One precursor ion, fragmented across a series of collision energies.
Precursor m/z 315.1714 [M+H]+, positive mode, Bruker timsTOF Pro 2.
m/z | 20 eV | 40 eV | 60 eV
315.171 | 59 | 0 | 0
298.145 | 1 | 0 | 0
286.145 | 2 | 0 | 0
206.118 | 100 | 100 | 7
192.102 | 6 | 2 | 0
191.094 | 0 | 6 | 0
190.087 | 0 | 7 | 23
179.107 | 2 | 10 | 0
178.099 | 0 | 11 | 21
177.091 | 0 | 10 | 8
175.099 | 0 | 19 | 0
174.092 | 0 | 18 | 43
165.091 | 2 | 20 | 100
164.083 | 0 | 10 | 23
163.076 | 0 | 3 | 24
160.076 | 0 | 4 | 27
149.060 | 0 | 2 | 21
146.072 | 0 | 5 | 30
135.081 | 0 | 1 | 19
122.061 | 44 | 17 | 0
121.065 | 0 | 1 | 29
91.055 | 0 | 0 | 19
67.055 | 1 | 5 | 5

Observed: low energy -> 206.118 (C12H16NO2+) base peak; high energy -> 165.091 (C10H13O2+) base peak.
MS2 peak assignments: 206.118 C12H16NO2+; 190.087 C11H12NO2+; 179.107 C11H15O2+; 178.099 C11H14O2+; 175.099 C11H13NO+; 174.092 C11H12NO+; 165.091 C10H13O2+; 164.083 C10H12O2+. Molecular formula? C18H22N2O3. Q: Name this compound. 2-[(5-cyclopropyl-1,3-oxazol-2-yl)methyl]-6,7-dimethoxy-1,2,3,4-tetrahydroisoquinoline. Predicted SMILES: C1Cc2cc(OC)c(OC)cc2CN1Cc1ncc(C2CC2)o1.
